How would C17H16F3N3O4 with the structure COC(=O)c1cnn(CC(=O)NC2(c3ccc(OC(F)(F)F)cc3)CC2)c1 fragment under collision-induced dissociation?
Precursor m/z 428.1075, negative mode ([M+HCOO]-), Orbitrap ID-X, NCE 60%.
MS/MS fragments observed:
(41.9981 6) CNO-;
(44.9978 8) CHO2-;
(65.9981 11);
(84.9903 77) CF3O-;
(97.0404 28) C4H5N2O-;
(107.0247 15) C5H3N2O-;
(110.0118 5) C4H2N2O2-;
(125.0353 100) C5H5N2O2-
